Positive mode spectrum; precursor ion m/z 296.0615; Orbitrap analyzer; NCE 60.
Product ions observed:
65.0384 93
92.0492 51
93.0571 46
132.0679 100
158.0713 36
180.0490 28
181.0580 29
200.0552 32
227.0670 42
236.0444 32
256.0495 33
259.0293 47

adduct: [M+H]+
formula: C11H7F6N3
precursor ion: C11H8F6N3+
fragments: 259.0293 C11H4F5N2+; 227.0670 C10H8F3N3+; 158.0713 C9H8N3+; 93.0571 C6H7N+; 92.0492 C6H6N+
smiles: Nc1ccc(-n2nc(C(F)(F)F)cc2C(F)(F)F)cc1
